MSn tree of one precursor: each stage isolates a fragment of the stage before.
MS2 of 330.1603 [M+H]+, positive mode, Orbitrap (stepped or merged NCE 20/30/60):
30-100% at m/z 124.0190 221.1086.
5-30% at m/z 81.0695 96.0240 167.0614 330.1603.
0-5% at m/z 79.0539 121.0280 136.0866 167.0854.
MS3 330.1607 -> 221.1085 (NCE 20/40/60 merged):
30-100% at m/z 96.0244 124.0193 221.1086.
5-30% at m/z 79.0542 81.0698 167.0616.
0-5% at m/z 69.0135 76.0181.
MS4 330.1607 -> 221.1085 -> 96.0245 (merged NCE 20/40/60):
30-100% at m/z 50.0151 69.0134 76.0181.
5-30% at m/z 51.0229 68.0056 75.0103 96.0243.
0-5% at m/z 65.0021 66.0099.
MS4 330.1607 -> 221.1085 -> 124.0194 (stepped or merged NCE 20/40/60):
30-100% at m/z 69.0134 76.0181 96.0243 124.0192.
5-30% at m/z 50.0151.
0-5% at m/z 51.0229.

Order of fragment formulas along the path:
C18H21FN3O2+ -(C6H7NO)-> C12H14FN2O+ -(C7H11NO)-> C5H3FN+
C18H21FN3O2+ -(C6H7NO)-> C12H14FN2O+ -(C6H11N)-> C6H3FNO+
FORMULA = C18H20FN3O2
SMILES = Cc1cccc(OCC2CCCN(C(=O)c3ccncc3F)C2)n1
